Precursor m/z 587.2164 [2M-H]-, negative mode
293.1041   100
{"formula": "C16H14N4O2", "instrument": "Bruker timsTOF Pro 2", "collision_energy": "20 eV", "ccs": "246.6"}
